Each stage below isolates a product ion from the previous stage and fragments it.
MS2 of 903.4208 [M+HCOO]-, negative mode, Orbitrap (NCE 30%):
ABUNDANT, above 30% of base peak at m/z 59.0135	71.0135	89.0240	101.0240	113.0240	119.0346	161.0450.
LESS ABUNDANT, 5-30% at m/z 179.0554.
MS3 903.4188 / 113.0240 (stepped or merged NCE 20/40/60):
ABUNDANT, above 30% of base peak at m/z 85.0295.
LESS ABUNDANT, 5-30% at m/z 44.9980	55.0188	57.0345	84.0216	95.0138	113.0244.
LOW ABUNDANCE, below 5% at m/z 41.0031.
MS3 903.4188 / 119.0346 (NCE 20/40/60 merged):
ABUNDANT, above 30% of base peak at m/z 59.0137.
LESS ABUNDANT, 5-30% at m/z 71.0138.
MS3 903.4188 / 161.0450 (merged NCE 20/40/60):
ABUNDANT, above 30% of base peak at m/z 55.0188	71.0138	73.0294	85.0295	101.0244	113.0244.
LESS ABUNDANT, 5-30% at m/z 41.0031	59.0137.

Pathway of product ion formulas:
C43H67O20-, minus C38H62O17 gives C5H5O3-
C43H67O20-, minus C39H60O16 gives C4H7O4-
C43H67O20-, minus C37H58O15 gives C6H9O5-
- Provide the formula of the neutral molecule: C42H66O18
- Superclass/class: Steroids and steroid derivatives / Steroid lactones
- What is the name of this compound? Thevetin B
- 2D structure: COC1C(O)C(OC2CCC3(C)C(CCC4C3CCC3(C)C(C5=CC(=O)OC5)CCC43O)C2)OC(C)C1OC1OC(COC2OC(CO)C(O)C(O)C2O)C(O)C(O)C1O
